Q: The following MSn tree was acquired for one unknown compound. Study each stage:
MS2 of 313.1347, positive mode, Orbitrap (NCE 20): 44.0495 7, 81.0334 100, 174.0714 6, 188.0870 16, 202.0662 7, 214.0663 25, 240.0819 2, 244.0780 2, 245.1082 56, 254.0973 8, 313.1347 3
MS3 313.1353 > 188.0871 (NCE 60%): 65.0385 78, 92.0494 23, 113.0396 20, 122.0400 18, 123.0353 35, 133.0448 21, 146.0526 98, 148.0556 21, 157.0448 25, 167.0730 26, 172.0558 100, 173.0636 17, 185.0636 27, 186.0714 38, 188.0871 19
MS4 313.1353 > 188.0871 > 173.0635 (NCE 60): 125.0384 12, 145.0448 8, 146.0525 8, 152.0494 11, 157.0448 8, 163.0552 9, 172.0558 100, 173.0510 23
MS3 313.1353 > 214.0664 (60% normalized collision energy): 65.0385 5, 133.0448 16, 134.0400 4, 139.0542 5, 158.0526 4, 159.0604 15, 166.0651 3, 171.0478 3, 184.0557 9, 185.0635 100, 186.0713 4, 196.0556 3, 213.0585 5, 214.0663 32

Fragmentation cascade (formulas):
C18H18FN2O2+ -(C5H9NO)-> C13H9FNO+
By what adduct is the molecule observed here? [M+H]+
Neutral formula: C18H17FN2O2
What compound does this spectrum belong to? 2-[1-(4-FLUOROPHENYL)-1H-PYRROL-2-YL]-N-[(FURAN-2-YL)METHYL]-N-METHYLACETAMIDE
Structure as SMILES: CN(Cc1ccco1)C(=O)Cc1cccn1-c1ccc(F)cc1
